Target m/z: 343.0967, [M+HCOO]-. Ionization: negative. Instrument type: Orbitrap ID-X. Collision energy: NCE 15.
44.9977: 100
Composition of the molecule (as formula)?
C13H18N2O4S
Substructure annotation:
amide; alcohol; sulfonamide; benzene ring
Tentative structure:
CN(C)S(=O)(=O)c1ccc(C(=O)N2CC(CO)C2)cc1
